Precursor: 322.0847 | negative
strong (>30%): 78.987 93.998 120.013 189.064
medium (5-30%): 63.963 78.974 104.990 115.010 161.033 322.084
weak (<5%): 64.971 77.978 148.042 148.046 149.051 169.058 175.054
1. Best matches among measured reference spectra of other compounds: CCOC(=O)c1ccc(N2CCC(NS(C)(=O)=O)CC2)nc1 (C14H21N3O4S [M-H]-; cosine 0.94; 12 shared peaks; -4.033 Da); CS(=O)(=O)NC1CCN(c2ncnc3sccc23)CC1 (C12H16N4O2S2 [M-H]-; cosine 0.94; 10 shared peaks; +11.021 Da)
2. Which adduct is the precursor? [M-H]-
3. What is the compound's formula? C12H16F3N3O2S
4. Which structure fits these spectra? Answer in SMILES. CS(=O)(=O)NC1CCN(c2ccc(C(F)(F)F)cn2)CC1
5. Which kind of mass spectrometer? Bruker timsTOF Pro 2
6. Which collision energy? 40 eV
7. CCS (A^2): 172.9
